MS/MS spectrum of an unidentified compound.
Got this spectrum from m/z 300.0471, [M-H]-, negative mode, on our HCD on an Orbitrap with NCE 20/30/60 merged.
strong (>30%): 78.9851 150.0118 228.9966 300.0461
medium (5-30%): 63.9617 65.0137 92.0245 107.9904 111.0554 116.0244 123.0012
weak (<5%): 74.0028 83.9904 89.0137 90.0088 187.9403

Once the [M-H]- adduct is accounted for, M = 300.0471 + 1.0073 = 301.0544 Da.
Got 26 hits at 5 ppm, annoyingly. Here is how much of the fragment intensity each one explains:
C10H17ClFNO4S -2.4 ppm, 79%
C11H15N3O3S2 -3.7 ppm, 99%
C11H12FN3O4S +3.7 ppm, 78%
C9H9F2N7OS -4.5 ppm, 75%
For C11H15N3O3S2, m/z 107.9904 corresponds to C5H2NS-; C10H17ClFNO4S offers no such fragment.
In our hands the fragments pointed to C11H15N3O3S2: -3.7 ppm, RDBE 6.
Fragment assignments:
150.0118 C6H4N3S-, loss of C5H10O3S
111.0554 C5H7N2O-, loss of C6H7NO2S2
107.9904 C5H2NS-, loss of C6H12N2O3S
78.9851 CH3O2S-, loss of C10H11N3OS
65.0137 C3HN2-, loss of C8H13NO3S2
63.9617 O2S-, loss of C11H14N3OS
Pieces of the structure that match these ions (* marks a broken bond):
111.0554 *c1nnc(C(C)C)o1
107.9904 *Nc1cc(*)sc1C
78.9851 *S(C)(=O)=O
The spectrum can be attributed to N-{2-METHYL-5-[5-(PROPAN-2-YL)-1,3,4-OXADIAZOL-2-YL]THIOPHEN-3-YL}METHANESULFONAMIDE, C11H15N3O3S2, Cc1sc(-c2nnc(C(C)C)o2)cc1NS(C)(=O)=O.
